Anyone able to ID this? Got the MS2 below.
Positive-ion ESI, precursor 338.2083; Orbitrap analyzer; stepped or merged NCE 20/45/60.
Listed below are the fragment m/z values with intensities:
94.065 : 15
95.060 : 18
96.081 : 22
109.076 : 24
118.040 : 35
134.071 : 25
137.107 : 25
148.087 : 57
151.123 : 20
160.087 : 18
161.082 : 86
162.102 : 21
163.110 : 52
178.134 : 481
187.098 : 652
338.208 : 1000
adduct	[M+H]+
fragments	187.098 C10H11N4+; 178.134 C10H16N3+; 163.110 C9H13N3+; 161.082 C8H9N4+; 148.087 C8H10N3+
formula	C18H23N7
rdbe	11
groups	aniline nitrogen; piperazine; pyrazole; pyrimidine
smiles	CCc1c(C)nc(C)nc1N1CCN(c2ccn3nccc3n2)CC1
name	5-ethyl-2,4-dimethyl-6-(4-{pyrazolo[1,5-a]pyrimidin-5-yl}piperazin-1-yl)pyrimidine
